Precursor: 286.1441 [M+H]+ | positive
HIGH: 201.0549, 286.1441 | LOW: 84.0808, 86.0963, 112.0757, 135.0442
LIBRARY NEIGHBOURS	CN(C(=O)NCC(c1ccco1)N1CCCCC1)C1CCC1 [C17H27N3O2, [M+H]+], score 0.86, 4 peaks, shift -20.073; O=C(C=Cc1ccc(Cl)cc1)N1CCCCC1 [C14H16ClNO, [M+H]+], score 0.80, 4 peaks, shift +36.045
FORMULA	C17H19NO3
FRAGMENTS	201.0549 C12H9O3+, 135.0442 C8H7O2+, 112.0757 C6H10NO+
CLASS	Alkaloids and derivatives
NP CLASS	Alkaloids; Lysine alkaloids
SMILES	O=C(C=CC=Cc1ccc2c(c1)OCO2)N1CCCCC1
NAME	piperine
MAIN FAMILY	Piperaceae
INSTRUMENT	Orbitrap ID-X
COLLISION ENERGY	20% (normalized)
